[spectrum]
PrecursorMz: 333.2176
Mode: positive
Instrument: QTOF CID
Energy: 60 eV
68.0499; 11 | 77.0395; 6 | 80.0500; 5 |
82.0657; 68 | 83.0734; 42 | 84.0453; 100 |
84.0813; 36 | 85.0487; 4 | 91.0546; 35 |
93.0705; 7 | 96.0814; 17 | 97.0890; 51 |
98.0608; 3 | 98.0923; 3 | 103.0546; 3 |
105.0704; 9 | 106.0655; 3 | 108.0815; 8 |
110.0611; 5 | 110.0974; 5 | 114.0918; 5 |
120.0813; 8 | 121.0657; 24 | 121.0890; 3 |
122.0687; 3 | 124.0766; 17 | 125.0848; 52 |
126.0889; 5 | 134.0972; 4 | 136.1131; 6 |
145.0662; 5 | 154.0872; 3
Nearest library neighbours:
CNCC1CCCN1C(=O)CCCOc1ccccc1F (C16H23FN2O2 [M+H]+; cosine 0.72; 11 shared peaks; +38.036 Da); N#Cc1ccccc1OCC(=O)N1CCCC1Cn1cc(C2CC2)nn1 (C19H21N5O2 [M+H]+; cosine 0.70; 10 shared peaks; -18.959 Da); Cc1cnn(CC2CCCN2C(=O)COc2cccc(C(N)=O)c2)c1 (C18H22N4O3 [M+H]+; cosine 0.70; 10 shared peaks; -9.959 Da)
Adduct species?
[M+H]+
State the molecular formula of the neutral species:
C19H28N2O3
Formula, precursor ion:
C19H29N2O3+
Suggested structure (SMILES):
COC1CC(CN2CCCC2)N(C(=O)COc2cccc(C)c2)C1
